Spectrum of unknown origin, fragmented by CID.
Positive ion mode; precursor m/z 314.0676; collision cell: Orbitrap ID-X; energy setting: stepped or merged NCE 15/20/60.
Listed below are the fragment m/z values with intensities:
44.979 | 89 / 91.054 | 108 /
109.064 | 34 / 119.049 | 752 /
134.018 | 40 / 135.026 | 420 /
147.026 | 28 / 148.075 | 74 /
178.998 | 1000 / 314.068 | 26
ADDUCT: [M+H]+
FRAGMENTS: 178.998 C9H7S2+; 148.075 C9H10NO+; 119.049 C8H7O+; 91.054 C7H7+
FORMULA: C17H15NOS2
RDBE: 11
GROUPS: amide; benzene ring; thiophene
SMILES: c1ccc(C(=O)NCc2cc(-c3ccsc3)cs2)c(C)c1
